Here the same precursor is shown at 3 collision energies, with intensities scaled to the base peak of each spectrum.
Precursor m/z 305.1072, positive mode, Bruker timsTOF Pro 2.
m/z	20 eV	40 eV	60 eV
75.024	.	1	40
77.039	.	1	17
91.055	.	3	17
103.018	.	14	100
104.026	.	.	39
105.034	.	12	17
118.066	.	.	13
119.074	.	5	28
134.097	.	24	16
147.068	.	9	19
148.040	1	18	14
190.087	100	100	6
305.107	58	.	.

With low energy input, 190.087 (C11H12NO2+) is the prominent product ion; with high energy input, 103.018 (C7H3O+) is.
- How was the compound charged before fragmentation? [M+H]+
- Molecular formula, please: C14H16N4O2S
- Compound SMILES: Cc1nsc(NC(=O)c2ccc(C(=O)NC(C)C)cc2)n1
